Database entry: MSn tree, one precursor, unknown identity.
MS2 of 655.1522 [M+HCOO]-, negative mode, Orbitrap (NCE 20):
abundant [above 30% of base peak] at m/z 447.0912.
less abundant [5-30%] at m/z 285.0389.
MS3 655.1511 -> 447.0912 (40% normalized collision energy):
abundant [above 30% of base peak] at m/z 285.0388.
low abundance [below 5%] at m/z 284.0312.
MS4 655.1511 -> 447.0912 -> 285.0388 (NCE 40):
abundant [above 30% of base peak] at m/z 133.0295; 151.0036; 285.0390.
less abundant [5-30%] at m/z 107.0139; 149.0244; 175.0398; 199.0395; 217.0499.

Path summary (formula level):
C28H31O18- -(C7H12O7)-> C21H19O11- -(C6H10O5)-> C15H9O6-
Formula	C27H30O16
Class	Flavonoid glycosides
Smiles	O=c1cc(-c2ccc(OC3OC(CO)C(O)C(O)C3O)c(OC3OC(CO)C(O)C(O)C3O)c2)oc2cc(O)cc(O)c12
Name	Luteolin 3',4'-di-O-beta-D-glucopyranoside
